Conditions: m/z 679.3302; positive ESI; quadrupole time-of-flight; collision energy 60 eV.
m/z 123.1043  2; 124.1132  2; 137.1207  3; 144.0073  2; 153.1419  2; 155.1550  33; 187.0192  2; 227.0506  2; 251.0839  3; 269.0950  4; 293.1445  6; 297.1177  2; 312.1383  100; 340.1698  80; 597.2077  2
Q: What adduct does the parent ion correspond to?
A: [2M+H]+
Q: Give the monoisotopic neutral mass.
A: 339.1617
Q: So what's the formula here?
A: C16H25N3O3S
Q: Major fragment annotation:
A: 269.0950 C12H17N2O3S+; 155.1550 C9H19N2+; 137.1207 C9H15N+
Q: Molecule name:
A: 1-[(4-ethoxypyridin-3-yl)sulfonyl]-6-methyl-decahydro-1,6-naphthyridine
Q: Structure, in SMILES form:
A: CCOc1ccncc1S(=O)(=O)N1CCCC2CN(C)CCC21
